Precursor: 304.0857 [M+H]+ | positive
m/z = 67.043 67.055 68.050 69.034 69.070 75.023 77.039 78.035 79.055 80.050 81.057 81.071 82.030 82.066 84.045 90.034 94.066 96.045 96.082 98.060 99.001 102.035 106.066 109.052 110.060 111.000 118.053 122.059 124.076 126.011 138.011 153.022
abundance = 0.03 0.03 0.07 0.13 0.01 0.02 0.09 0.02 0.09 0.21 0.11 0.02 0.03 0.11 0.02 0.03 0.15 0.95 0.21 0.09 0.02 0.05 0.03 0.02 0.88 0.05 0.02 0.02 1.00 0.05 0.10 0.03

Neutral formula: C15H14ClN3O2
What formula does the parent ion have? C15H15ClN3O2+
Which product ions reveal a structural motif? 77.039 = phenyl
Which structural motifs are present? benzene ring, aryl chloride
What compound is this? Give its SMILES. Cc1cnc(CCCc2nc(-c3ccccc3Cl)no2)o1
Which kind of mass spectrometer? Bruker timsTOF Pro 2
Collision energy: 60 eV
CCS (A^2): 166.7
